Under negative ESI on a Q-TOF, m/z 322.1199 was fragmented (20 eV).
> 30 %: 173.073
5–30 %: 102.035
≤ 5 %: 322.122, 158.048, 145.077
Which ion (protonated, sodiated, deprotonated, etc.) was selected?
[M-H]-
Neutral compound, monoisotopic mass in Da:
323.1270
Formulas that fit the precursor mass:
C18H17N3O3 (+0.6 ppm), C10H18F5N3O3 (+1.1 ppm), C9H22N7O2PS (-6.7 ppm), C16H16F3N3O (+8.1 ppm); 43 CHNOPSFCl formulas within 10 ppm
Empirical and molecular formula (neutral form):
C18H17N3O3
Output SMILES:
COc1ccc(NC(=O)Cc2nn(C)c(=O)c3ccccc23)cc1
